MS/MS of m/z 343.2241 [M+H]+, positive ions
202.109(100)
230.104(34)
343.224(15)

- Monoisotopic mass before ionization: 342.2168
- Which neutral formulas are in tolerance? C18H26N6O (0.0 ppm), C18H34N2S2 (+1.4 ppm), C10H30N8O3S (+1.9 ppm), C17H30N2O5 (+3.9 ppm); 13 CHNOPSFCl formulas within 5 ppm
- Give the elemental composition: C18H26N6O
- What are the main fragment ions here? 230.104 C11H12N5O+, 202.109 C10H12N5+
- In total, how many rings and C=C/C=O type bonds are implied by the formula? 9
- Structure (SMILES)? Cn1cnc2c(N3CCCC3C(=O)NCC3CCCCC3)ncnc21
- Instrument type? Orbitrap ID-X
- Collision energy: 30% (normalized)
